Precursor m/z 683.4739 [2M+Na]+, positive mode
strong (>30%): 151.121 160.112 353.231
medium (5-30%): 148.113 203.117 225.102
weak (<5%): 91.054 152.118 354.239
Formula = C19H30N4O
Fragments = 353.231 C19H30N4NaO+, 160.112 C11H14N+, 151.121 C7H16N2Na+
Smiles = CN(C)C1CCCN(C(=O)NCc2ccccc2N2CCCC2)C1
Instrument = Bruker timsTOF Pro 2
Collision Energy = 60 eV
Ccs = 254.6
